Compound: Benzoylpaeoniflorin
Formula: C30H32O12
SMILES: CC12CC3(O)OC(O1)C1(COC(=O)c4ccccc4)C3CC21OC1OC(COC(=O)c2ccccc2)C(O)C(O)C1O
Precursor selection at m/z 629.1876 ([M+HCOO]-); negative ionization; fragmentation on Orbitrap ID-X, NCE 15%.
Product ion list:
**Tall (30-100%)** 121.0287 [C7H5O2-], 553.1691 [C29H29O11-]
**Medium (5-30%)** 431.1324 [C22H23O9-], 535.1590 [C29H27O10-], 583.1794 [C30H31O12-]
**Short (0-5%)** 165.0548 [C9H9O3-], 461.1425 [C23H25O10-], 629.1850
